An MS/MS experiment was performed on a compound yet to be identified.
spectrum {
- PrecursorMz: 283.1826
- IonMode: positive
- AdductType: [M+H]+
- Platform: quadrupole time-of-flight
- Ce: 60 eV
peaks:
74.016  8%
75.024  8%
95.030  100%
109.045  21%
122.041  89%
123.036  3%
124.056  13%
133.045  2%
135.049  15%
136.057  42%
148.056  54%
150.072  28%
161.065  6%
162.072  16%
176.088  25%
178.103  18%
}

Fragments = 150.072 C9H9FN+, 148.056 C9H7FN+, 136.057 C8H7FN+, 122.041 C7H5FN+, 95.030 C6H4F+
Diagnostic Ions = 109.045 = fluorobenzyl
Formula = C15H23FN2O2
Groups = alcohol, secondary amine, aniline nitrogen, benzene ring, piperidine, aryl fluoride
Smiles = CC(O)C(O)CNC1CCCN(c2cccc(F)c2)C1
